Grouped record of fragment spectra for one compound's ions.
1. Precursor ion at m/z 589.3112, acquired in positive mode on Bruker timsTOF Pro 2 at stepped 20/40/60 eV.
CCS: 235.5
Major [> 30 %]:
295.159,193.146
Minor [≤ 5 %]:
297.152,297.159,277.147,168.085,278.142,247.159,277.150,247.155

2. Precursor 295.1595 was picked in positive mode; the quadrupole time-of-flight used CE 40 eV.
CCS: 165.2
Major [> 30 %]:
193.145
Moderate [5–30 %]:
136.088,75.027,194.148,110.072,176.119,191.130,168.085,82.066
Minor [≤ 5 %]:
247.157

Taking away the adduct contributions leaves 294.1520 from 589.3112 as [2M+H]+; 294.1522 from 295.1595 as [M+H]+.
formula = C14H22N4OS
fragments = from the [M+H]+ precursor, 193.145 C10H17N4+, 176.119 C10H14N3+, 136.088 C7H10N3+, 110.072 C5H8N3+, 75.027 C3H7S+
smiles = CSC(C)C(=O)N1CCC(c2nnc3n2CCC3)CC1
